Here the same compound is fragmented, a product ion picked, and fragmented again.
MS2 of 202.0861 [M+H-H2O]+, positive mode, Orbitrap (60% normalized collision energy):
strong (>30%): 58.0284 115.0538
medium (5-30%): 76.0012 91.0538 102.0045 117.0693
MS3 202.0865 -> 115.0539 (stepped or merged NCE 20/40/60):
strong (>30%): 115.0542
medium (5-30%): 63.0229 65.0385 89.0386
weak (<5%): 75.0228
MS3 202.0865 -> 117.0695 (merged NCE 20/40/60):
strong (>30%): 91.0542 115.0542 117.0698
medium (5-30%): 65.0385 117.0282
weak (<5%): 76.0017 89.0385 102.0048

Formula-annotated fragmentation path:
C12H12NO2+ -(C3H5NO2)-> C9H7+
C12H12NO2+ -(C3H3NO2)-> C9H9+
Determine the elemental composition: C12H13NO3
Candidate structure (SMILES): c1ccccc1C1C(C(=O)O)CC(=O)N1C
